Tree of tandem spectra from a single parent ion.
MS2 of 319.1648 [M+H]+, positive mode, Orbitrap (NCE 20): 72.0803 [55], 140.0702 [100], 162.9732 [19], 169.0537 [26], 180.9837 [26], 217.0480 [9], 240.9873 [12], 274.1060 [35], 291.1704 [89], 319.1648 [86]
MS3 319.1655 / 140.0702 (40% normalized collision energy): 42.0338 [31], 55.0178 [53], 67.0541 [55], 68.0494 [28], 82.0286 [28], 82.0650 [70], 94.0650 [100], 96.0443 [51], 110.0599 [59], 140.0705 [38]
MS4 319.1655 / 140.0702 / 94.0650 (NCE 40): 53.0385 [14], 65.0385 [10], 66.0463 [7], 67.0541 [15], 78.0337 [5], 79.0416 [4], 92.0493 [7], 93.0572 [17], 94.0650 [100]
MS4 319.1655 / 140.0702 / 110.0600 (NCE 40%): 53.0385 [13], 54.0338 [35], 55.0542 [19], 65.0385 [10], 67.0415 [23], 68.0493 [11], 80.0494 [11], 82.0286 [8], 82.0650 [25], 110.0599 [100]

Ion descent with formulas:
C17H23N2O4+, minus C10H13NO2 gives C7H10NO2+, minus CH2O2 gives C6H8N+
C17H23N2O4+, minus C10H13NO2 gives C7H10NO2+, minus CH2O gives C6H8NO+
1. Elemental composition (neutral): C17H22N2O4
2. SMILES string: CCCOc1ccccc1N1C(=O)CC(N2CCOCC2)C1=O
